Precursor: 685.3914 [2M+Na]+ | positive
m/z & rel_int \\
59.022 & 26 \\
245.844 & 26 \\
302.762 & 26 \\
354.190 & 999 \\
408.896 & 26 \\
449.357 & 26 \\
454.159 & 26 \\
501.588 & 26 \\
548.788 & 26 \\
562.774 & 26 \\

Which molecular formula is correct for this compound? C17H25N5O2
Best-matching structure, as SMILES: CCCN(Cc1cnn(C)c1)C(=O)NCc1ccc(C)nc1OC
MS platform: Bruker timsTOF Pro 2
Energy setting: 20 eV
Collision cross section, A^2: 258.2
